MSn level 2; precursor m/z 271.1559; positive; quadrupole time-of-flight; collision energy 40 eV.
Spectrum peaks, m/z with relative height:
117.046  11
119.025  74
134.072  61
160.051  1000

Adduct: [M+H]+
Formula: C15H18N4O
Smiles: CC1CC1C1CC1NC(=O)Nc1ccc2nccn2c1
